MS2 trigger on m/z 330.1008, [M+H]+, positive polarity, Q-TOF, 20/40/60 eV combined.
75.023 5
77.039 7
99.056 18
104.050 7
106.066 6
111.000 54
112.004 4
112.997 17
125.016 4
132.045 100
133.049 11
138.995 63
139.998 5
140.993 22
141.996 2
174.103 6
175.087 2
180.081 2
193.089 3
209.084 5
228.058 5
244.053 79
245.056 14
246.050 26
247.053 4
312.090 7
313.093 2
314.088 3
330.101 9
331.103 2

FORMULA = C17H16ClN3O2
GROUPS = amide, urea, benzene ring, aryl chloride
SMILES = O=C(Nc1ccccc1CN1CCNC1=O)c1cccc(Cl)c1
